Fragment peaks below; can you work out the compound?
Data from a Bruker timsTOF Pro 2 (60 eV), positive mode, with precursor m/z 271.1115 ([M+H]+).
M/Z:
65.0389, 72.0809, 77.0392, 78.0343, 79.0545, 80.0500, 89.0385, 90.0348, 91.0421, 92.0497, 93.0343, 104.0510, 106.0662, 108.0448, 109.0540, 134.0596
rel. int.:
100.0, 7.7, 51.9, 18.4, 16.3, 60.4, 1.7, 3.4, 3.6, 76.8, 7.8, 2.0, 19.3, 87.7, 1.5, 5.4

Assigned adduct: [M+H]+. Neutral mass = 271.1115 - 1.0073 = 270.1042 Da.
Elemental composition C12H18N2O3S (+1.5 ppm, RDBE 5), picked from 28 formulas within 10 ppm.
Peak-by-peak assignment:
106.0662 C7H8N+, loss of C5H11NO3S
92.0497 C6H6N+, loss of C6H13NO3S
79.0545 C6H7+, loss of C6H12N2O3S
77.0392 C6H5+, loss of C6H14N2O3S; phenyl
72.0809 C4H10N+, loss of C8H9NO3S
Explained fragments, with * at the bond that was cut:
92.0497 *Nc1ccc(*)cc1
79.0545 *c1ccc(*)cc1
77.0392 *c1ccc(*)cc1
72.0809 *N(CC)CC
It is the C12H18N2O3S compound drawn as CCN(CC)S(=O)(=O)c1ccc(NC(C)=O)cc1.
